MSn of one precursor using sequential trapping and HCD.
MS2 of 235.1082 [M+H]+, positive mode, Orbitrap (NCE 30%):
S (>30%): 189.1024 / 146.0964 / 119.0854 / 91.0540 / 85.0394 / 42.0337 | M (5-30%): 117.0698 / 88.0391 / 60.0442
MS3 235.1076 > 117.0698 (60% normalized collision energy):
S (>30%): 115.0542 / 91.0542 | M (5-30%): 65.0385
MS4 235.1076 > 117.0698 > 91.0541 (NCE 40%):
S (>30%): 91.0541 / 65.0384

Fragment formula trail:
C12H15N2O3+ -(C3H6N2O3)-> C9H9+ -(C2H2)-> C7H7+
Q: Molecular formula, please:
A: C12H14N2O3
Q: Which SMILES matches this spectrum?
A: C1CN(CC(=O)O)C(=O)NC1c1ccccc1
